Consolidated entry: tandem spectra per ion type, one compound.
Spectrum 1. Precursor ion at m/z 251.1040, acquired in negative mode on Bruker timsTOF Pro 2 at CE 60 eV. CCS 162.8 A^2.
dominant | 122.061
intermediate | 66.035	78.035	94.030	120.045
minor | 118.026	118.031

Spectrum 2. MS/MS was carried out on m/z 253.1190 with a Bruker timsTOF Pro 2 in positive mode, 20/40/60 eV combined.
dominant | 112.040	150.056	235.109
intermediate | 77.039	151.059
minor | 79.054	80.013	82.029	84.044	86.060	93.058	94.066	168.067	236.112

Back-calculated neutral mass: 252.1113 from 251.1040 as [M-H]-; 252.1117 from 253.1190 as [M+H]+.
formula	C12H16N2O4
fragments	from the [M+H]+ precursor, 235.109 C12H15N2O3+; 150.056 C8H8NO2+; 112.040 C5H6NO2+
smiles	O=C(O)CCCNC(=O)c1noc2c1CCCC2
name	4-[(4,5,6,7-tetrahydro-1,2-benzoxazol-3-yl)formamido]butanoic acid
